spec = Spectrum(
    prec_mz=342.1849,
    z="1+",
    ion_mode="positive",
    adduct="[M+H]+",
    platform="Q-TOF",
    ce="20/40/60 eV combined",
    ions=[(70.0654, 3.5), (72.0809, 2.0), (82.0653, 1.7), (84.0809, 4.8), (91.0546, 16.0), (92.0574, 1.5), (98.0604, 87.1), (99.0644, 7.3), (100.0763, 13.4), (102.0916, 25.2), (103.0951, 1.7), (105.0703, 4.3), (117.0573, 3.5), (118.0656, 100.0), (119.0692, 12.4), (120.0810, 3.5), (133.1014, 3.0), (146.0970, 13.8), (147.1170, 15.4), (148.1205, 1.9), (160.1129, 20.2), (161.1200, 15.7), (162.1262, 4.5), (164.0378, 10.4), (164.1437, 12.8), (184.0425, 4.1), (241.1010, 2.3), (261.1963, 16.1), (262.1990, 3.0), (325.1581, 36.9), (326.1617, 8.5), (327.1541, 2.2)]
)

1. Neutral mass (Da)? 341.1773
2. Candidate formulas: C16H27N3O3S (+0.9 ppm), C9H27N9OS2 (-1.1 ppm), C9H21F6N7 (+4.0 ppm), C18H25F2NO3 (-7.7 ppm); 39 CHNOPSFCl formulas within 10 ppm
3. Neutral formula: C16H27N3O3S
4. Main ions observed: 325.1581 C16H25N2O3S+; 118.0656 C8H8N+; 98.0604 C5H8NO+
5. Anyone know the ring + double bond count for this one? 5
6. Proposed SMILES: CC1CN(S(=O)(=O)NCC(N)c2ccc(C(C)C)cc2)CCO1
7. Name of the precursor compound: N-{2-amino-2-[4-(propan-2-yl)phenyl]ethyl}-2-methylmorpholine-4-sulfonamide
